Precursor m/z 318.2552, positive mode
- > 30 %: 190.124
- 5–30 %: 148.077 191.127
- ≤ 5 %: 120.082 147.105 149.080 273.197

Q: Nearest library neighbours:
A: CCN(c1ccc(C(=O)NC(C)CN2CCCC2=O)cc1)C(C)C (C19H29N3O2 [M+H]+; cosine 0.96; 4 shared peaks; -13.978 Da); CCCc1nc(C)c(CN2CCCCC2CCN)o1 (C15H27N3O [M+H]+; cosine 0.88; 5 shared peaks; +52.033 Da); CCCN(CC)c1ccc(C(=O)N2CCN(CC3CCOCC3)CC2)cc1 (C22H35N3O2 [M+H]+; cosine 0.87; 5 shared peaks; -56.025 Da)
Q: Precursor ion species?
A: [M+H]+
Q: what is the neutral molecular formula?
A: C19H31N3O
Q: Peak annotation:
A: 190.124 C12H16NO+; 148.077 C9H10NO+; 120.082 C8H10N+
Q: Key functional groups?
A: amide; tertiary amine; aniline nitrogen; benzene ring
Q: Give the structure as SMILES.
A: N(C(=O)c1ccc(N(CC)C(C)C)cc1)C1(CN(C)C)CCC1
Q: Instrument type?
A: Bruker timsTOF Pro 2
Q: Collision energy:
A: 40 eV
